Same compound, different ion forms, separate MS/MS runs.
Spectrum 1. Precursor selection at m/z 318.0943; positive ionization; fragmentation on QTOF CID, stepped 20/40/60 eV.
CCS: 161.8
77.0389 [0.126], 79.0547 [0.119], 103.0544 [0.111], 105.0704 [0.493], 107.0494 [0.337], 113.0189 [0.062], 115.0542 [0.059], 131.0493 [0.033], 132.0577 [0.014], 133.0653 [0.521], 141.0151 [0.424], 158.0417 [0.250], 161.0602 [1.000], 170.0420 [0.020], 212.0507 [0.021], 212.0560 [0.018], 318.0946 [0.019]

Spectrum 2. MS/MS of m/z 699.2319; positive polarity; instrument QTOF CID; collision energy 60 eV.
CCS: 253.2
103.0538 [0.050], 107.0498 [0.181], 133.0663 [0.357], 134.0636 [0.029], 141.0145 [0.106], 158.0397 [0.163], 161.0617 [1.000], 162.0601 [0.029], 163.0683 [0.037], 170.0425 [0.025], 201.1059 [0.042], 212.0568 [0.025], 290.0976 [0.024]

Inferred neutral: 349.1132 from 318.0943 as [M+H-CH3OH]+; 349.1123 from 699.2319 as [2M+H]+
formula	C18H17F2NO4
fragments	from the [M+H-CH3OH]+ precursor, 161.0602 C10H9O2+, 141.0151 C7H3F2O+, 133.0653 C9H9O+, 107.0494 C7H7O+, 105.0704 C8H9+
smiles	COC(=O)C(CNC(=O)c1c(F)cccc1F)Cc1ccc(O)cc1
